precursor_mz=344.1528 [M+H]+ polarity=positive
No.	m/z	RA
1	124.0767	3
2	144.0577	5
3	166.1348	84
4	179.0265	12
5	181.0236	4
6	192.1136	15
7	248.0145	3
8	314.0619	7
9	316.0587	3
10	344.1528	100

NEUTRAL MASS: 343.1451
CANDIDATE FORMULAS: C19H22ClN3O (+1.1 ppm), C15H23FN3O3P (-1.7 ppm), C14H22ClF4N3 (+4.9 ppm), C12H21N7O3S (+8.3 ppm); 48 CHNOPSFCl formulas within 10 ppm
FORMULA: C19H22ClN3O
PRECURSOR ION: C19H23ClN3O+
FRAGMENTS: 192.1136 C10H14N3O+, 179.0265 C10H8ClO+, 166.1348 C9H16N3+
SMILES: Cn1cc(CC2CCN(C(=O)C3CC3c3cccc(Cl)c3)C2)cn1
INSTRUMENT: Bruker timsTOF Pro 2
COLLISION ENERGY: 20 eV
CCS: 178.9
